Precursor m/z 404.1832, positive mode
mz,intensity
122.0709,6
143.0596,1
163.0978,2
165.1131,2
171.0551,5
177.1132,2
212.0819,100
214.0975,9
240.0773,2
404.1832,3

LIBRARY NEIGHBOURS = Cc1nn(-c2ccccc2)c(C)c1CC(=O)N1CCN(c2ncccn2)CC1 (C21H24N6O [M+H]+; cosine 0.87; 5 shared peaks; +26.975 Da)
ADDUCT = [M+H]+
NEUTRAL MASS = 403.1757
CANDIDATE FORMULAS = C21H21N7O2 (+0.6 ppm), C18H25ClF3N5 (+2.1 ppm), C19H26N5O3P (-3.5 ppm), C18H27F2N3O3S (+4.5 ppm); 50 CHNOPSFCl formulas within 5 ppm
FORMULA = C21H21N7O2
SMILES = Cc1nnc(-c2ccc3ccn(CC(=O)N4CCN(c5ncccn5)CC4)c3c2)o1
NAME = 2-[6-(5-METHYL-1,3,4-OXADIAZOL-2-YL)-1H-INDOL-1-YL]-1-[4-(PYRIMIDIN-2-YL)PIPERAZIN-1-YL]ETHAN-1-ONE
INSTRUMENT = Orbitrap ID-X
COLLISION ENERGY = NCE 45
